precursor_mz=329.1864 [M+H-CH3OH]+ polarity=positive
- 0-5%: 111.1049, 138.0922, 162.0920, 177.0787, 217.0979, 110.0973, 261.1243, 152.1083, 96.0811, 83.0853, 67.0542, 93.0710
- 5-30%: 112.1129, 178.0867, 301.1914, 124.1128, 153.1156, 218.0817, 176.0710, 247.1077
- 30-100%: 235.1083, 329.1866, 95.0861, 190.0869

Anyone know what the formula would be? C20H28N2O4. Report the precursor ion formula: C19H25N2O3+. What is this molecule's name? N-(3-methoxy-2,2,4-trimethylcyclobutyl)-2-[4-(2-oxopyrrolidin-1-yl)phenoxy]acetamide. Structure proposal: COC1C(C)C(NC(=O)COc2ccc(N3CCCC3=O)cc2)C1(C)C. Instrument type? Bruker timsTOF Pro 2. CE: 20 eV. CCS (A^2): 189.4.
